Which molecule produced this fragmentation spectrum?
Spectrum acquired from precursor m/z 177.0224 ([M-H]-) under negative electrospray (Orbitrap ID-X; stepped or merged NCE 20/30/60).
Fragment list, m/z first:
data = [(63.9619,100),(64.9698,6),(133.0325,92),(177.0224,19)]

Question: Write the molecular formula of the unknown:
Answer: C6H10O4S
Question: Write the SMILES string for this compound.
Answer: O=C(O)C1CCCS(=O)(=O)C1
